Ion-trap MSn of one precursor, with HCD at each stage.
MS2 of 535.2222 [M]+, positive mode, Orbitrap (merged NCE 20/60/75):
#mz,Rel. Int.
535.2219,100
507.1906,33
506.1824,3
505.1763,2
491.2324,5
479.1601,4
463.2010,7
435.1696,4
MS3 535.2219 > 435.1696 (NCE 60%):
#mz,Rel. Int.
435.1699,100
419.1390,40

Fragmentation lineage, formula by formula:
C33H31N2O5+ -(C5H8O2)-> C28H23N2O3+
1. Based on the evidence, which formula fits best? C33H31N2O5+
2. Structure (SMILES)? c12c3c(cc4c1=[N+](CCC4)CCC2)=C(c1ccc(C(=O)O)cc1C(=O)O)c1cc2c4c(c1O3)CCCN4CCC2
